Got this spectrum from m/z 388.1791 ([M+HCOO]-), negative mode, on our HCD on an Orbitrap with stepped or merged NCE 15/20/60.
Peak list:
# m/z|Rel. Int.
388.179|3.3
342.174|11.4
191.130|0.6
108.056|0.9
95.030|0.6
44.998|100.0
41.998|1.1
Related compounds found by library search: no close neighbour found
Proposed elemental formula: C18H22FN5O
For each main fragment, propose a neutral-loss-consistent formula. 342.174 C18H21FN5O-
Observed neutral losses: CH2O2 (formic acid from the adduct) to 342.174
Inferred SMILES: C1(NC(=O)NCc2cccc(F)c2)CCCN(c2ccc(C)nn2)C1
Can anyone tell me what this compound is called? 1-[(3-fluorophenyl)methyl]-3-[1-(6-methylpyridazin-3-yl)piperidin-3-yl]urea
